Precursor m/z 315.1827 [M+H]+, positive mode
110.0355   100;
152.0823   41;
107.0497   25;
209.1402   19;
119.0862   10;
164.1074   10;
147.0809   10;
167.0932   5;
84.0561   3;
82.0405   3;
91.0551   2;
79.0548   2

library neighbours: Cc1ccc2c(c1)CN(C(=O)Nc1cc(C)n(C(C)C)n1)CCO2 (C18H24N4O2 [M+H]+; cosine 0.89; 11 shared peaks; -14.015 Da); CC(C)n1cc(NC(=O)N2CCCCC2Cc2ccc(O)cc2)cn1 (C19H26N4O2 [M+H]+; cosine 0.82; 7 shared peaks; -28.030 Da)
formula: C17H22N4O2
groups: urea; benzene ring; pyrazole
smiles: CC1CN(C(=O)Nc2ccn(C(C)C)n2)Cc2ccccc2O1
instrument: Bruker timsTOF Pro 2
collision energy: 40 eV
ccs: 176.5
